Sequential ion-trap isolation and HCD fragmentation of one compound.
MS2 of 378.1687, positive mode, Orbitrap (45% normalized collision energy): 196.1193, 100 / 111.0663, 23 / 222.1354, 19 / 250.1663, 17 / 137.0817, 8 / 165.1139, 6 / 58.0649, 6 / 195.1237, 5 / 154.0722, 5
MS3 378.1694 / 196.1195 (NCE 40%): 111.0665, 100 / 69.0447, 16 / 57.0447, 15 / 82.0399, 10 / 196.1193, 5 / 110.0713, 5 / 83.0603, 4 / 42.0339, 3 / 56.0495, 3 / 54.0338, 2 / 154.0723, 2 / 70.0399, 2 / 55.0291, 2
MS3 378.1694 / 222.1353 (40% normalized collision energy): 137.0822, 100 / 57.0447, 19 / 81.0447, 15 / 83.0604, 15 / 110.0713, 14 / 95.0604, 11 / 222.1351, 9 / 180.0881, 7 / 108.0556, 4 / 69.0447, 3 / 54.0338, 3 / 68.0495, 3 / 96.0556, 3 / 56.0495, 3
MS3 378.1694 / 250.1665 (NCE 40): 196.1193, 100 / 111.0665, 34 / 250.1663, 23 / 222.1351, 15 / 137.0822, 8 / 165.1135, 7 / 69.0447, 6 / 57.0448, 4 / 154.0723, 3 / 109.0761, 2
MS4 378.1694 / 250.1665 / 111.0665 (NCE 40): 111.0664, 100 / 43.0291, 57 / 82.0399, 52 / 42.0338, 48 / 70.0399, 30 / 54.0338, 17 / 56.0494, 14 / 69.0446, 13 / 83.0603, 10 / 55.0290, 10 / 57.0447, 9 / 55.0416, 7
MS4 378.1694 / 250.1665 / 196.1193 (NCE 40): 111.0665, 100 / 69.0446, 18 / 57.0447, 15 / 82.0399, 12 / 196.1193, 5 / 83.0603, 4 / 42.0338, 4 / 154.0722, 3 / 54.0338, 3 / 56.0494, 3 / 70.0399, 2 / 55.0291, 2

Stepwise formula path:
C18H25ClN5O2+, minus C10H11ClO gives C8H14N5O+
C18H25ClN5O2+, minus C8H9ClO gives C10H16N5O+
C18H25ClN5O2+, minus C6H5ClO gives C12H20N5O+, minus C8H13NO gives C4H7N4+
C18H25ClN5O2+, minus C6H5ClO gives C12H20N5O+, minus C4H6 gives C8H14N5O+
Q: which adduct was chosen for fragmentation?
[M+H]+
Neutral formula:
C18H24ClN5O2
Structure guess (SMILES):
CC(C)NC(=O)c1nnc(N2CCC(Oc3ccccc3Cl)CC2)n1C
